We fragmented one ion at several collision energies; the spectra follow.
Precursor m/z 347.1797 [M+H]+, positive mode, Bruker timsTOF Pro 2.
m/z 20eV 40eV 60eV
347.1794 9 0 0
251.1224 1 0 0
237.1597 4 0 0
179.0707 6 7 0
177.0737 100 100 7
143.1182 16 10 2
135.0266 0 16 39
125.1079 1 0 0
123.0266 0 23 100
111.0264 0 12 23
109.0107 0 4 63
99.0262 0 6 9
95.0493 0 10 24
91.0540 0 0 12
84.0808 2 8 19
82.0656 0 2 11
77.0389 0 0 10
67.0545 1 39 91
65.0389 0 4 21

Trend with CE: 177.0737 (C11H13S+) dominant early, 123.0266 (C7H7S+) dominant late.
Question: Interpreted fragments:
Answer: 177.0737 C11H13S+; 143.1182 C7H15N2O+; 135.0266 C8H7S+; 123.0266 C7H7S+; 111.0264 C6H7S+; 109.0107 C6H5S+; 95.0493 C6H7O+; 84.0808 C5H10N+
Question: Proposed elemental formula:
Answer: C19H26N2O2S
Question: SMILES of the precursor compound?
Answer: CC(=O)NC1CCN(C(=O)C2(Sc3ccccc3)CCCC2)CC1
